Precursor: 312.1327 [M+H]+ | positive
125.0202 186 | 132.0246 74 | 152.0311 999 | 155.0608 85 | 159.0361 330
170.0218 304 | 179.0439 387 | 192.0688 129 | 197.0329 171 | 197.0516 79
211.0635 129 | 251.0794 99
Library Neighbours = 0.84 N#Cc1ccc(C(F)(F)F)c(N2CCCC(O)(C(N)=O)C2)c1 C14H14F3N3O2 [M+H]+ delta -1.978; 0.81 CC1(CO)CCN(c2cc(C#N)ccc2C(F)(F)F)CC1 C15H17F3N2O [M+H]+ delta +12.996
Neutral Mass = 311.1245
Formula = C15H16F3N3O
Fragments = 251.0794 C13H10F3N2+, 197.0329 C9H4F3N2+, 170.0218 C8H3F3N+, 155.0608 C10H7N2+, 152.0311 C8H4F2N+, 132.0246 C8H3FN+, 125.0202 C7H3F2+
Groups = amide; aniline nitrogen; nitrile; benzene ring; piperidine; trifluoromethyl
Smiles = FC(F)(F)c1ccc(N2CCCC(CC(N)=O)C2)cc1C#N
Instrument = Bruker timsTOF Pro 2
Collision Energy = 60 eV
Ccs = 166.8
